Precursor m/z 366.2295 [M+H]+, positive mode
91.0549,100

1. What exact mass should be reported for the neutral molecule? 365.2216
2. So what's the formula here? C21H27N5O
3. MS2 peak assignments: 91.0549 C7H7+
4. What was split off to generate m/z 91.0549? C14H21N5O
5. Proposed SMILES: CCn1cc(C2OCCCC2NCc2cnn(Cc3ccccc3)c2)cn1
6. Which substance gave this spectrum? (2R,3S)-N-[(1-benzyl-1H-pyrazol-4-yl)methyl]-2-(1-ethyl-1H-pyrazol-4-yl)oxan-3-amine
7. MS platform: Bruker timsTOF Pro 2
8. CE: 60 eV
9. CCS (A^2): 190.2
